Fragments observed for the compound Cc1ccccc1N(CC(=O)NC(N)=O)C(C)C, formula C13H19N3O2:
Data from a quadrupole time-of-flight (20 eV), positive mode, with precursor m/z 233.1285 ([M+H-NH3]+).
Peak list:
above 30% of base peak at m/z 120.081.
5-30% at m/z 162.128 191.082 233.129.
CCS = 151.3
